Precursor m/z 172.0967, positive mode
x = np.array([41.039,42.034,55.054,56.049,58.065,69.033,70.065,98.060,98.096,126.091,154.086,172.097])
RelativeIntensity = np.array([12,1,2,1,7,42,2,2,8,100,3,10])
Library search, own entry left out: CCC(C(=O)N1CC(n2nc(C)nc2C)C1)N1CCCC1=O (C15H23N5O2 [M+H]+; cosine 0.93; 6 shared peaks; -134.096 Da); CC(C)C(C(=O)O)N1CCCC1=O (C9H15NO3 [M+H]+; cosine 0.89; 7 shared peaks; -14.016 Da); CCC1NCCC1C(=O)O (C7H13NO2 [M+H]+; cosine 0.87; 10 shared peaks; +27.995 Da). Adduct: [M+H]+. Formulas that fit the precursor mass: C8H13NO3 (-0.7 ppm). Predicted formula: C8H13NO3. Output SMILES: CCC(C(=O)O)N1CCCC1=O. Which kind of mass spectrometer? Orbitrap ID-X, MSn scans merged into one pseudo-MS2. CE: NCE 15/20/30/40/60 merged.
